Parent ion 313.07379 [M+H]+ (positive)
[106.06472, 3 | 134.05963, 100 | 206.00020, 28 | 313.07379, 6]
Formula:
C17H13ClN2O2
Rings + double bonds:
12
Present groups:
carbamate; benzene ring; pyridine; aryl chloride
Report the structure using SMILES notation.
CN(C(=O)Oc1ccc(Cl)c2cccnc12)c1ccccc1
MS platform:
Orbitrap ID-X
CE:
NCE 20
